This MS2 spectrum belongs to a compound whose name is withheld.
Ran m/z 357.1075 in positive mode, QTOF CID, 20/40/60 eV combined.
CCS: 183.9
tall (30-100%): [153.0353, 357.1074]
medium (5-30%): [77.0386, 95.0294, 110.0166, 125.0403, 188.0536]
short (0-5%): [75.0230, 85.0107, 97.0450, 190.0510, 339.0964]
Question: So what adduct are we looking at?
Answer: [M+H]+
Question: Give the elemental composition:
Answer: C19H17FN2O2S
Question: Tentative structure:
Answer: c1(F)cc(C(=O)NCCc2csc(-c3ccccc3)n2)ccc1OC
